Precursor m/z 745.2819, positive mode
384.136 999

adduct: [2M+Na]+
neutral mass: 361.1460
formula: C18H23N3O3S
instrument: Bruker timsTOF Pro 2
collision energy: 40 eV
ccs: 264.6
